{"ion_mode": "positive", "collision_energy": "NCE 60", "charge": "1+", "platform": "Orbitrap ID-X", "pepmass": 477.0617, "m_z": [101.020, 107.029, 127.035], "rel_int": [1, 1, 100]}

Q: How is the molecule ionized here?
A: [M+H]+
Q: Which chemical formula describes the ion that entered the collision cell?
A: C22H20BrF2N2O3+
Q: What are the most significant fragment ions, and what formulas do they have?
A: 127.035 C7H5F2+
Q: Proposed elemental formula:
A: C22H19BrF2N2O3
Q: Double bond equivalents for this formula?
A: 13
Q: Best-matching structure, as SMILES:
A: c1(OCc2ccc(F)cc2F)cc(C)n(-c2cc(C(=O)NC)ccc2C)c(=O)c1Br
